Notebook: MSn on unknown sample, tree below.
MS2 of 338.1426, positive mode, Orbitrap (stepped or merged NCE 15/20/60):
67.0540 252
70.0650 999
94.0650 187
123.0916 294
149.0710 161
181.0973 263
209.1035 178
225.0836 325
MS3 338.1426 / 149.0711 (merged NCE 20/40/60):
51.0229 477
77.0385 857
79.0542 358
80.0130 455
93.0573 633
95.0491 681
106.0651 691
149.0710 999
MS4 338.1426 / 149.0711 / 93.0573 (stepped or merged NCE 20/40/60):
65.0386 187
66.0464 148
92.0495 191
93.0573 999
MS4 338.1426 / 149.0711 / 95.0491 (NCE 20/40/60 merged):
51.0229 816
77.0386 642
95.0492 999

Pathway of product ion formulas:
C15H18F2N5O2+, minus C7H9F2N3O gives C8H9N2O+, minus C2H2N2 gives C6H7O+
adduct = [M+H]+
formula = C15H17F2N5O2
smiles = COCc1cn(C2CCN(C(=O)Nc3c(F)cccc3F)C2)nn1
